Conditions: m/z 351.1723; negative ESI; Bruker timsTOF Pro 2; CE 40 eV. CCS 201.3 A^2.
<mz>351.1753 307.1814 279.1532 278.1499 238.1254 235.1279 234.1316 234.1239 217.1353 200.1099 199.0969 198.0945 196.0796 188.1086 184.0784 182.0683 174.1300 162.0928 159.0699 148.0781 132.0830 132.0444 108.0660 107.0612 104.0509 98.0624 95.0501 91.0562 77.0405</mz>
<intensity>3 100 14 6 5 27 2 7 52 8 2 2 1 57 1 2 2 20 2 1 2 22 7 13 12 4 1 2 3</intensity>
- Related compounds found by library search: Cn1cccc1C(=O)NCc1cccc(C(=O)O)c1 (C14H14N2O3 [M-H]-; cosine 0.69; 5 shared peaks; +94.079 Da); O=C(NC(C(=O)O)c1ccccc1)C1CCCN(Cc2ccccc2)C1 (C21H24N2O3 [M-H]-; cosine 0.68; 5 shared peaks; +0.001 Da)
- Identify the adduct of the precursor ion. [M-H]-
- Candidate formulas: C21H24N2O3 (+2.5 ppm), C13H29ClN6OS (-4.6 ppm), C8H24ClF3N10 (-8.6 ppm), C15H29ClN2O5 (+8.7 ppm); 47 CHNOPSFCl formulas within 10 ppm
- Assigned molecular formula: C21H24N2O3
- Write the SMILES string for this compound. O=C(O)c1ccc(CNC(=O)C2CCCN(Cc3ccccc3)C2)cc1
